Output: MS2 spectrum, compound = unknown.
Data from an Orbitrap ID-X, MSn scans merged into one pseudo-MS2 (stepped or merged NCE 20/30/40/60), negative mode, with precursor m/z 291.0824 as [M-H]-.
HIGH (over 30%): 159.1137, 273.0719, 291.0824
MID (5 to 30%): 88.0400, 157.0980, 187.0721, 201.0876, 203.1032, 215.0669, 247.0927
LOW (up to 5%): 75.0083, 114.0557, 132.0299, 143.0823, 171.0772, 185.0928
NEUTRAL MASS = 292.0907
PRECURSOR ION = C10H15N2O8-
FRAGMENTS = 273.0719 C10H13N2O7-; 247.0927 C9H15N2O6-; 215.0669 C8H11N2O5-; 203.1032 C8H15N2O4-; 201.0876 C8H13N2O4-; 159.1137 C7H15N2O2-; 157.0980 C7H13N2O2-; 88.0400 C3H6NO2-
NEUTRAL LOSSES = H2O (water) to 273.0719, CO2 (carbon dioxide) to 247.0927
FORMULA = C10H16N2O8
RDBE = 4
CLASS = Tetracarboxylic acids and derivatives
NP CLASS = Amino acids and Peptides / Small peptides
GROUPS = carboxylic acid, tertiary amine
SMILES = O=C(O)CN(CCN(CC(=O)O)CC(=O)O)CC(=O)O
NAME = EDTA
REPORTED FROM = Perilla frutescens, Microcystis aeruginosa
